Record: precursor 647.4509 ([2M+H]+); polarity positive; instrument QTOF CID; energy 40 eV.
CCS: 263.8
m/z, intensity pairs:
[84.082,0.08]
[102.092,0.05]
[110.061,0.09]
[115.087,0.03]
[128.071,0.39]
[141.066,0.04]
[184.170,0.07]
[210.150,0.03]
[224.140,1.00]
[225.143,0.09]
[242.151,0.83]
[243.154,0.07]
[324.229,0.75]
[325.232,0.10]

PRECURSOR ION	C34H59N6O6+
FORMULA	C17H29N3O3
RDBE	5
SMILES	O=C1CC(CNC(=O)N2CCC(OC3CCCCC3)CC2)CN1
NAME	4-(cyclohexyloxy)-N-[(5-oxopyrrolidin-3-yl)methyl]piperidine-1-carboxamide
